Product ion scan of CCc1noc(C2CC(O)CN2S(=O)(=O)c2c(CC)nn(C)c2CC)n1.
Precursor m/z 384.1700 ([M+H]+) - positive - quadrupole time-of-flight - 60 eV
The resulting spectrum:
strong (>30%): 70.0659 [C4H8N+] 109.0765 [C6H9N2+] 122.0840 [C7H10N2+] 137.1078 [C8H13N2+] 201.0696
medium (5-30%): 80.0502 81.0454 [C4H5N2+] 82.0652 83.0608 [C4H7N2+] 104.9758 107.0607 [C6H7N2+] 111.0917 [C6H11N2+] 121.0766 [C7H9N2+] 135.0924 [C8H11N2+] 155.0638 [C7H11N2S+] 165.0485
CCS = 181.8
